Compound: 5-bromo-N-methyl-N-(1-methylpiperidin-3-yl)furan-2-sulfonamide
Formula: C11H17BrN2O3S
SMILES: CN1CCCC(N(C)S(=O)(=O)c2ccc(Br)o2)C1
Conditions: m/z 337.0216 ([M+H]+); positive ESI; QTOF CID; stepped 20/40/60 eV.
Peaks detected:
(337.0219,100%) = C11H18BrN2O3S+ | (98.0970,86%) = C6H12N+ |
(70.0659,22%) = C4H8N+ | (84.0805,20%) = C5H10N+ |
(132.9288,9%) | (96.0811,6%) = C6H10N+ |
(104.9330,4%) | (291.9678,3%) |
(99.0917,2%) = C5H11N2+
CCS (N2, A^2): 168.6
